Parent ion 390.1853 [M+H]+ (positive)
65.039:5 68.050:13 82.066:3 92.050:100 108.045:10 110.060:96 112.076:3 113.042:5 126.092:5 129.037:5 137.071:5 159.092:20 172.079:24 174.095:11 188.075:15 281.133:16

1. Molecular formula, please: C20H27N3O3S
2. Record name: 4-[(3,5-dimethyl-1,2-oxazol-4-yl)methyl]-9-(phenylimino)-1-oxa-9lambda6-thia-4-azaspiro[5.5]undecan-9-one
3. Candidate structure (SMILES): Cc1noc(C)c1CN1CCOC2(CCS(=O)(=Nc3ccccc3)CC2)C1
4. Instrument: Bruker timsTOF Pro 2
5. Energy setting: 40 eV
6. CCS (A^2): 197.8
